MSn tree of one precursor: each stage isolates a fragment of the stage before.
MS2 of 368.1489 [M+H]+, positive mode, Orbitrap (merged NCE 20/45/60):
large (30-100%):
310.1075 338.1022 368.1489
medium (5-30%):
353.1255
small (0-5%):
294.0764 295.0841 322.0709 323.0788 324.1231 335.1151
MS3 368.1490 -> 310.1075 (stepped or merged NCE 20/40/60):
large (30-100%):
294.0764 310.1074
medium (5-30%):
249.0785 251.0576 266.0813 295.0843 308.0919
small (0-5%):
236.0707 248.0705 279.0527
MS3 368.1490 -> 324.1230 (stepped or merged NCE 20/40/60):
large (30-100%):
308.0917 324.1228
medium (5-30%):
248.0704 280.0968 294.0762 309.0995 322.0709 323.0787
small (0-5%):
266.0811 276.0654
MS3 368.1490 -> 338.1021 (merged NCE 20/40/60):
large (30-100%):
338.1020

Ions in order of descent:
C21H22NO5+ -(C3H6O)-> C18H16NO4+
C21H22NO5+ -(C2H4O)-> C19H18NO4+
C21H22NO5+ -(C2H6)-> C19H16NO5+
Formula: C21H21NO5
Smiles: COc1cc2c(cc1OC)-c1cc3ccc(OC)c(OC)c3c(=O)n1CC2
Name: Oxypalmatine
Main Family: Menispermaceae
